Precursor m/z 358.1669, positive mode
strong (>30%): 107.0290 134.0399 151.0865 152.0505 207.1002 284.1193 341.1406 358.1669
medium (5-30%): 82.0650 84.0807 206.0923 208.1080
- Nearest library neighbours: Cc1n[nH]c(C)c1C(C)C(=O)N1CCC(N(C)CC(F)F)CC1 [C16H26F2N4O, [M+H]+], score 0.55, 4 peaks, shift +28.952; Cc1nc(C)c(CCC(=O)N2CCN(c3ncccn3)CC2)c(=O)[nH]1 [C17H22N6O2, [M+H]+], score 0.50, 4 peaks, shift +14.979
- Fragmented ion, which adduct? [M+H]+
- Formulas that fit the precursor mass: C11H28N5O4PS (-0.9 ppm), C18H20FN5O2 (-1.3 ppm), C17H24FNO6 (+2.4 ppm), C21H27NS2 (+3.2 ppm); 28 CHNOPSFCl formulas within 5 ppm
- Molecular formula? C18H20FN5O2
- Name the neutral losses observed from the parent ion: H3N (ammonia) to 341.1406
- Which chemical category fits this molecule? Benzenoids > Benzene and substituted derivatives > Benzonitriles
- What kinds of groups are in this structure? primary amine; nitrile; benzene ring; piperidine; pyrimidine; aryl fluoride
- Candidate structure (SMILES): Cn1c(=O)cc(N2CCCC(N)C2)n(Cc2cc(F)ccc2C#N)c1=O
- Identify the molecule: Trelagliptin
- Instrument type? Orbitrap ID-X, MSn scans merged into one pseudo-MS2
- Energy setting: merged NCE 20/30/40/60
